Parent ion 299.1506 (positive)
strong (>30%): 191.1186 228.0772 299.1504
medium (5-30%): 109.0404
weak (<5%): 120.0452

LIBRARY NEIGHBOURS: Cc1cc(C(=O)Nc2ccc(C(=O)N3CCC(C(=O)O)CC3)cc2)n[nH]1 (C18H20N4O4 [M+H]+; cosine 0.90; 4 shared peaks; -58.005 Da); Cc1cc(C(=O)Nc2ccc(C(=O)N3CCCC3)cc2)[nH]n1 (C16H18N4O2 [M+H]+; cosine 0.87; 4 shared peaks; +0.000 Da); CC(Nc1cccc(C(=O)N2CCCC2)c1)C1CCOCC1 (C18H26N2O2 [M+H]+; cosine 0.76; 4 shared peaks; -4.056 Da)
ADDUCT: [M+H]+
CANDIDATE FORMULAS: C16H18N4O2 (+1.2 ppm), C15H23ClN2O2 (-5.0 ppm), C8H23ClN8S (-7.3 ppm); 27 CHNOPSFCl formulas within 10 ppm
FORMULA: C16H18N4O2
FRAGMENTS: 228.0772 C12H10N3O2+; 191.1186 C11H15N2O+; 109.0404 C5H5N2O+
GROUPS: amide; benzene ring; pyrrolidine; pyrazole
SMILES: Cc1cc(C(=O)Nc2cccc(C(=O)N3CCCC3)c2)[nH]n1
INSTRUMENT: Bruker timsTOF Pro 2
COLLISION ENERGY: 20 eV
CCS: 175.3
